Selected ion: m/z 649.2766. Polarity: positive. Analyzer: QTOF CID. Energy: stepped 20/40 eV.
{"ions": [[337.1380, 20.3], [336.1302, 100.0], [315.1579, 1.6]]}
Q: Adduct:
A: [2M+Na]+
Q: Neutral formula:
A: C17H19N3O3
Q: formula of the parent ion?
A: C34H38N6NaO6+
